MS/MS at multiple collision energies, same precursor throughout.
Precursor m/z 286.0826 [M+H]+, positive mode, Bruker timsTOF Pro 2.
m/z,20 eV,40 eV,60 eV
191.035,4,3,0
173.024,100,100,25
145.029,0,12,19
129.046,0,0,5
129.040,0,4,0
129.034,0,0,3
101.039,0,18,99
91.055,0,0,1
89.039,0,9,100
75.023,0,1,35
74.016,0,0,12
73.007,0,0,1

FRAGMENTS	173.024 C10H5O3+, 145.029 C9H5O2+, 101.039 C8H5+
FORMULA	C14H11N3O4
SMILES	o1c(=O)c(C(=O)Nc2nonc2CC)cc2ccccc12
